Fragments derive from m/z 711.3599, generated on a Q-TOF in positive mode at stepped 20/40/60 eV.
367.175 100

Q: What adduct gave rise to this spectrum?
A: [2M+Na]+
Q: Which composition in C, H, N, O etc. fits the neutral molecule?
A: C18H24N4O3
Q: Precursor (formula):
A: C36H48N8NaO6+
Q: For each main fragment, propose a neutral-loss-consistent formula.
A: 367.175 C18H24N4NaO3+
